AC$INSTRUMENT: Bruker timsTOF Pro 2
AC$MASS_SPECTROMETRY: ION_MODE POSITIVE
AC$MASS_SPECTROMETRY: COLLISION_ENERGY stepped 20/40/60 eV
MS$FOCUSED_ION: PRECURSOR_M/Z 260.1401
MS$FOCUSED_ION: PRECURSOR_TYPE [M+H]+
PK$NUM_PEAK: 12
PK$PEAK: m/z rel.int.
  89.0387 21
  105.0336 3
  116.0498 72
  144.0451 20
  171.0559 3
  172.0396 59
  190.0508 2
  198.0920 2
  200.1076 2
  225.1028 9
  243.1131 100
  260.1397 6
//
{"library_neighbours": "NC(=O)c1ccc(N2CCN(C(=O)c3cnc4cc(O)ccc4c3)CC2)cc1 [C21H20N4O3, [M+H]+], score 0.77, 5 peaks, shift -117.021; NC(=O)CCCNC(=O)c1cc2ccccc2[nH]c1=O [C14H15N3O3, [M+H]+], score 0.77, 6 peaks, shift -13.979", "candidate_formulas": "C9H20F3N3S (-0.7 ppm), C14H17N3O2 (+2.9 ppm), C9H18ClN7 (+6.2 ppm); 12 CHNOPSFCl formulas within 10 ppm", "formula": "C14H17N3O2", "precursor_ion": "C14H18N3O2+", "fragments": "243.1131 C14H15N2O2+, 172.0396 C10H6NO2+, 116.0498 C8H6N+", "smiles": "CC(C)(N)CNC(=O)c1coc(-c2ccccc2)n1"}
